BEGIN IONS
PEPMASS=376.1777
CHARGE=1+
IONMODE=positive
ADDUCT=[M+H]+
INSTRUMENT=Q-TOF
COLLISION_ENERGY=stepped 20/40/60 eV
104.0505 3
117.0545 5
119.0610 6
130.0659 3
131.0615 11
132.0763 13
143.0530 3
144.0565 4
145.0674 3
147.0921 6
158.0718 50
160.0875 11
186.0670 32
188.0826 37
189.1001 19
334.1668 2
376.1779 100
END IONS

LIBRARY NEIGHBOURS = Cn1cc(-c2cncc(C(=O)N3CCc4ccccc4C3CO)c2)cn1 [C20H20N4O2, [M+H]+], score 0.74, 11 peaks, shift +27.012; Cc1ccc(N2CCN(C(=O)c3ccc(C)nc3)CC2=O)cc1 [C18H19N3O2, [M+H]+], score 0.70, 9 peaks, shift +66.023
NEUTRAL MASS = 375.1695
FORMULA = C21H21N5O2
FRAGMENTS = 188.0826 C10H10N3O+; 186.0670 C10H8N3O+; 160.0875 C9H10N3+; 158.0718 C9H8N3+; 147.0921 C9H11N2+; 144.0565 C8H6N3+; 131.0615 C8H7N2+; 119.0610 C7H7N2+
GROUPS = amide; benzene ring; pyridine; pyrazole
SMILES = C(=O)(c1cncc(-c2cnn(C)c2)c1)N1CCc2c(cccc2NC(C)=O)C1
NAME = N-{2-[5-(1-methyl-1H-pyrazol-4-yl)pyridine-3-carbonyl]-1,2,3,4-tetrahydroisoquinolin-5-yl}acetamide
